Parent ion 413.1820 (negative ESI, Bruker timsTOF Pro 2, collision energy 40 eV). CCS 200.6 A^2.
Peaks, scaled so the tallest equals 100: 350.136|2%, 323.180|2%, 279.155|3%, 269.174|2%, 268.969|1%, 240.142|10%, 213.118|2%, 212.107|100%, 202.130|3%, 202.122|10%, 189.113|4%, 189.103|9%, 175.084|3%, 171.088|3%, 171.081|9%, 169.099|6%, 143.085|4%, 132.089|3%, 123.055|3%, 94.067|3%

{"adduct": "[M+HCOO]-", "neutral_mass": "368.1848", "precursor_ion": "C21H25N4O5-", "fragments": "212.107 C14H14NO-; 202.122 C13H16NO-; 171.081 C12H11O-; 143.085 C11H11-", "formula": "C20H24N4O3", "rdbe": "11", "groups": "carboxylic acid, amide, benzene ring, piperidine", "smiles": "Cc1ccc(C2CC2C(=O)N2CCCC(n3cc(C(=O)O)nn3)C2)cc1C"}
